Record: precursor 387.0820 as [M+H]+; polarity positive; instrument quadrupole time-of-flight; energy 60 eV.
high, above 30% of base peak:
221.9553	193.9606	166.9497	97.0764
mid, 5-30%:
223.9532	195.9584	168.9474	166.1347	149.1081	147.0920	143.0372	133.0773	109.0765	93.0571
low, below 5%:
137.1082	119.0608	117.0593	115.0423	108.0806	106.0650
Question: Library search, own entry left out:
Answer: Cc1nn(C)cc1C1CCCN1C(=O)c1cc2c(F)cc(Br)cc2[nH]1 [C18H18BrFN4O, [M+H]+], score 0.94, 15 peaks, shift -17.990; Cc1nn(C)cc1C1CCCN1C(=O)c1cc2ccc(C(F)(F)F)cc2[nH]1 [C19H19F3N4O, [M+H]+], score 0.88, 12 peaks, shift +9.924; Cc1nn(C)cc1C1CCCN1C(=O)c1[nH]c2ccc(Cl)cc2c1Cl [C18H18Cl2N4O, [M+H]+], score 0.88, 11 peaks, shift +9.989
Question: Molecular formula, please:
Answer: C18H19BrN4O
Question: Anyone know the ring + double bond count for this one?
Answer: 11
Question: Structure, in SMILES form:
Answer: [nH]1c(C(=O)N2CCCC2c2cn(C)nc2C)cc2c(Br)cccc12
Question: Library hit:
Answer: 4-bromo-2-[2-(1,3-dimethyl-1H-pyrazol-4-yl)pyrrolidine-1-carbonyl]-1H-indole
